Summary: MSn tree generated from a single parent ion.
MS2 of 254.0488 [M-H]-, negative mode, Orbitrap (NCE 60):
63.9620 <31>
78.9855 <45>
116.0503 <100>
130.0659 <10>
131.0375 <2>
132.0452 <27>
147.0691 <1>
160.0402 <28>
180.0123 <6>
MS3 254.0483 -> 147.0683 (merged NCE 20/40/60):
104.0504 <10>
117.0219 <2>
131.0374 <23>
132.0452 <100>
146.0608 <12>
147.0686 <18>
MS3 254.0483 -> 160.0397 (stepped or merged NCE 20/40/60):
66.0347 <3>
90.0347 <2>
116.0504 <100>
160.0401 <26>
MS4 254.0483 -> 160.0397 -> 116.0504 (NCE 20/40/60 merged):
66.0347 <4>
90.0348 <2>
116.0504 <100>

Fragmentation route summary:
C11H12NO4S- -(C2H3O3S)-> C9H9NO-
C11H12NO4S- -(C2H6O2S)-> C9H6NO2- -(CO2)-> C8H6N-
{"formula": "C11H13NO4S", "smiles": "CC1Cc2cc(C(=O)O)ccc2N1S(C)(=O)=O"}
